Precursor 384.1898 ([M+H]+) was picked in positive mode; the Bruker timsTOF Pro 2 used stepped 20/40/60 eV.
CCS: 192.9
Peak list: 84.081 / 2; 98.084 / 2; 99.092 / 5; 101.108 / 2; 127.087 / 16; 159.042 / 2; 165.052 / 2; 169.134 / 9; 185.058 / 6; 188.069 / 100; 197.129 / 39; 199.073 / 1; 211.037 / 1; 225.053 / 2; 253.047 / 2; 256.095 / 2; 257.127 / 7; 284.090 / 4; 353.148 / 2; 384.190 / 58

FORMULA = C19H24F3N3O2
FRAGMENTS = 257.127 C13H16F3N2+; 197.129 C10H17N2O2+; 188.069 C9H9F3N+; 169.134 C9H17N2O+; 127.087 C6H11N2O+
RDBE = 8
SMILES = CC1CN(C(=O)C2CCC(=O)N(C)C2c2ccc(C(F)(F)F)cc2)CCN1
